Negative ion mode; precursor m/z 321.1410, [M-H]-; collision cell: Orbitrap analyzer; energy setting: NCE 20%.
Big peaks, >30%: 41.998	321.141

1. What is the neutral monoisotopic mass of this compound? 322.1493
2. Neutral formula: C17H20F2N2O2
3. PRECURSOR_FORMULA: C17H19F2N2O2-
4. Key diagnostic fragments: 41.998 = cyanate
5. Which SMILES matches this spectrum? NC(=O)c1cccc2c1CCCN2C(=O)C1CCC(F)(F)CC1
